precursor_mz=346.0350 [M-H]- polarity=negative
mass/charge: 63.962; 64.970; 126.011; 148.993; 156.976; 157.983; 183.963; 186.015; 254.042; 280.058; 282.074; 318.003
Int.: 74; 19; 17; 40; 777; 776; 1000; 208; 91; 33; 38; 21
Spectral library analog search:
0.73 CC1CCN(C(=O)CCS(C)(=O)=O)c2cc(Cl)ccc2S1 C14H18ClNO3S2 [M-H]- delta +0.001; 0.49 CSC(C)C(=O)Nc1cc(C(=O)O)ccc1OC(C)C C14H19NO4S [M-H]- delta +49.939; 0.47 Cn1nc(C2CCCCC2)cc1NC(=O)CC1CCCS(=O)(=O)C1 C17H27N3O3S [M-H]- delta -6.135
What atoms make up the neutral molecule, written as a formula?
C14H18ClNO3S2
Precursor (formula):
C14H17ClNO3S2-
Substructure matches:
amide; sulfone; thioether; benzene ring; aryl chloride
2D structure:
CCSc1ccc(Cl)cc1NC(=O)CC1CCS(=O)(=O)C1
MS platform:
Bruker timsTOF Pro 2
CE:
40 eV
Collision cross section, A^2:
179.0
